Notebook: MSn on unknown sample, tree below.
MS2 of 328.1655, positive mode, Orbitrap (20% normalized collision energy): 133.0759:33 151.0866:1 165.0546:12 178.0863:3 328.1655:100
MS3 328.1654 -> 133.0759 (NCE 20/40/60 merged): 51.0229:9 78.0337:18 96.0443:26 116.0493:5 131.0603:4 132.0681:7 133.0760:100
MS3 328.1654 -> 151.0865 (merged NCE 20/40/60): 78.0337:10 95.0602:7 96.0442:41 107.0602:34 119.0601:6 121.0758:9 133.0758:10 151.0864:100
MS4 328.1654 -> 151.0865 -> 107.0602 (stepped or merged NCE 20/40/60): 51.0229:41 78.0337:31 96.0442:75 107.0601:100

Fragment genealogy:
C18H22N3O3+ -(C10H13NO3)-> C8H9N2+
{"adduct": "[M+H]+", "formula": "C18H21N3O3", "smiles": "O(C)c1ccc(C(=O)N(C)C2CN(c3ccccn3)C2)cc1OC"}
